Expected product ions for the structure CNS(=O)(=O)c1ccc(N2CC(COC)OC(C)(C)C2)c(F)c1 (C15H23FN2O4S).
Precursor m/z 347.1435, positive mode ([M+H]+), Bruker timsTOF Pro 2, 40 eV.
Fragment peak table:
over 30%:
178.103,217.045
5 to 30%:
122.040,123.049,149.064,150.072,162.072,164.088,165.095,176.088,180.083,186.002,215.030,243.061,259.092,271.092
